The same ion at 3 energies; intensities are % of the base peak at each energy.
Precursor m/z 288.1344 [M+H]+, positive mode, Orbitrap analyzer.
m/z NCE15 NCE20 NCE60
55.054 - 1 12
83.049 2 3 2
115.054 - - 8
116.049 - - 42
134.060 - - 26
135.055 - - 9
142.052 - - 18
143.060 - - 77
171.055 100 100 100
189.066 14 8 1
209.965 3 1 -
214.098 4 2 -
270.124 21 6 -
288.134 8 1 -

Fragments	270.124 C15H16N3O2+; 171.055 C10H7N2O+; 143.060 C9H7N2+; 142.052 C9H6N2+; 116.049 C8H6N+; 55.054 C4H7+
Formula	C15H17N3O3
Smiles	CC(NC(=O)c1ccc(-n2cccn2)cc1)C(C)C(=O)O
